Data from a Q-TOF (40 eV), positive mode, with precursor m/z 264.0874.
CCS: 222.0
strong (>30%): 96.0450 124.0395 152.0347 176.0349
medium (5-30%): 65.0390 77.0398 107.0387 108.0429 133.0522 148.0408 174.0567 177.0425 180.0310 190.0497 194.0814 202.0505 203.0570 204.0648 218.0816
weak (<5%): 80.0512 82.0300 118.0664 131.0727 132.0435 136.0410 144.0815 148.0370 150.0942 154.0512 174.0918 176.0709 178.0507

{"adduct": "[M+H]+", "formula": "C13H13NO5", "smiles": "CC1(C)CC(=O)N(c2ccc(C(=O)O)c(O)c2)C1=O"}
